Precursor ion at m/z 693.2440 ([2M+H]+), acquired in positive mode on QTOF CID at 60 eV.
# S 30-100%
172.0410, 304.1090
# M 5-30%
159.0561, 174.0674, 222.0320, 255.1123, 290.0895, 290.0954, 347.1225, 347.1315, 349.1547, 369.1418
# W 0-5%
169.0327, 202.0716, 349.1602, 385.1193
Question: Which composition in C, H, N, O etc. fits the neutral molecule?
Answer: C18H14N6O2
Question: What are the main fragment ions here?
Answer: 202.0716 C9H8N5O+; 172.0410 C10H6NO2+; 159.0561 C9H7N2O+
Question: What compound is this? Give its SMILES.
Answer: Cn1nnnc1-c1cccc(NC(=O)c2cc(-c3ccccc3)on2)c1
Question: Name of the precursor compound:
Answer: N-[3-(1-methyl-1H-1,2,3,4-tetrazol-5-yl)phenyl]-5-phenyl-1,2-oxazole-3-carboxamide
